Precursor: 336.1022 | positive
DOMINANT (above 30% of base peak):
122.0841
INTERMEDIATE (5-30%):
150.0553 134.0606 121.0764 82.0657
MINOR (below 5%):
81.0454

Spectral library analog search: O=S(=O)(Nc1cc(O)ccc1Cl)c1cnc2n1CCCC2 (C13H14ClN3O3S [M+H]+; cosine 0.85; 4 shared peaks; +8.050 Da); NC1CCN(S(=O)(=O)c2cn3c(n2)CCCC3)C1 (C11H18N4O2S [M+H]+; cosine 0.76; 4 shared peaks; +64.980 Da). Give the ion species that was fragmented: [M+H]+. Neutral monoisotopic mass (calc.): 335.0940. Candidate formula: C15H17N3O4S. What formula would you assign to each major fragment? 150.0553 C8H8NO2+, 122.0841 C7H10N2+, 121.0764 C7H9N2+. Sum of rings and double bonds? 9. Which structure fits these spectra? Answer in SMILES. CN(c1ccc(C(=O)O)cc1)S(=O)(=O)c1cnc2n1CCCC2. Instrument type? Bruker timsTOF Pro 2. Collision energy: 60 eV. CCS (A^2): 175.1.
